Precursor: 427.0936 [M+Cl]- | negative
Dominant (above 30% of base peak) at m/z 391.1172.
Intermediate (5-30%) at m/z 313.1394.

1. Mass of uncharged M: 392.1242
2. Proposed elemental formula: C14H19F3N6O2S
3. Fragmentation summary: 391.1172 C14H18F3N6O2S-; 313.1394 C13H16F3N6-
4. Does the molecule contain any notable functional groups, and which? sulfonamide, pyrrolidine, trifluoromethyl
5. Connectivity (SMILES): n1nc2c(C)c(C)c(NCC3CCCN3S(C)(=O)=O)nn2c1C(F)(F)F
6. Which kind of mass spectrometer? Orbitrap ID-X
7. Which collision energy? 20% (normalized)
